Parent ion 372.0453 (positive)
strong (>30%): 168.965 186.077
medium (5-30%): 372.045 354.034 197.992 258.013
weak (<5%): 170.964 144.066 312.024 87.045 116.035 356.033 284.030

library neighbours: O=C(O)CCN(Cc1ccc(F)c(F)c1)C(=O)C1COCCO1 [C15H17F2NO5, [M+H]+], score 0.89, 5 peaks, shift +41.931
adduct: [M+H]+
formula: C15H18BrNO5
neutral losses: H2O (water) to 354.034; C2H4O2 (acetic acid) to 312.024
name: 3-{N-[(3-bromophenyl)methyl]-1-(1,4-dioxan-2-yl)formamido}propanoic acid
smiles: O=C(O)CCN(Cc1cccc(Br)c1)C(=O)C1COCCO1
instrument: Bruker timsTOF Pro 2
collision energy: 20 eV
ccs: 173.8
